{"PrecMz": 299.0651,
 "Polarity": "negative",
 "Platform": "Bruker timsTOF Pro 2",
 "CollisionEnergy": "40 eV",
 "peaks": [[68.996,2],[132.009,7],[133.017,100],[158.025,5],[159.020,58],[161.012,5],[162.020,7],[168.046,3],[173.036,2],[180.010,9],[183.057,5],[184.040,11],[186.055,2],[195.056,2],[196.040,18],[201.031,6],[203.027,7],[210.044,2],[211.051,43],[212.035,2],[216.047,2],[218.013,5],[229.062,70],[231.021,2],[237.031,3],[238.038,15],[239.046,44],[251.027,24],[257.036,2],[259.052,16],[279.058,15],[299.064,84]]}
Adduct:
[M-H]-
Neutral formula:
C13H11F3N2O3
Predicted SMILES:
O=C(c1ccc2oc(=O)[nH]c2c1)N1CCCC1C(F)(F)F
